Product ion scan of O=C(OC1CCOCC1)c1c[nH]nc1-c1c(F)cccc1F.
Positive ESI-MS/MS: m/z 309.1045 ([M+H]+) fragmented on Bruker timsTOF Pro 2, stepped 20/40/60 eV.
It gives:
107.0295, int 18.1; 114.0338, int 4.0; 127.0357, int 12.3; 134.0405, int 39.7; 140.0312, int 7.1;
141.0437, int 5.6; 152.0314, int 4.0; 154.0468, int 15.5; 181.0577, int 38.4; 207.0368, int 11.6;
225.0477, int 100.0; 309.1050, int 33.3
Ion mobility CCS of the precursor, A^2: 172.1
